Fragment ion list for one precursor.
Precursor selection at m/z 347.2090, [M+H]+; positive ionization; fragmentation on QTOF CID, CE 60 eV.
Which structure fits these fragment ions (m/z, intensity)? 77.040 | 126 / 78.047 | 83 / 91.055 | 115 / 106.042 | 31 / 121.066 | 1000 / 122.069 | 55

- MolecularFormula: C18H26N4O3
- Tentative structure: COc1ccc(CN2CCCN(C(=O)C3(NC(N)=O)CC3)CC2)cc1
